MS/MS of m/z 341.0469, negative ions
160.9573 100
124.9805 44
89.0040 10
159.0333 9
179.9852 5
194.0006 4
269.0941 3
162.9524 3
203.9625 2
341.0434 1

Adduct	[M-H]-
Formula	C15H16Cl2N2O3
Fragments	194.0006 C9H5ClNO2-; 179.9852 C8H3ClNO2-; 160.9573 C6H3Cl2O-; 124.9805 C6H2ClO-; 89.0040 C6HO-
Smiles	C(C)(Cc1c(C)noc1C)NC(=O)c1c(O)cc(Cl)cc1Cl
Instrument	Bruker timsTOF Pro 2
Collision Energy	40 eV
Ccs	177.8
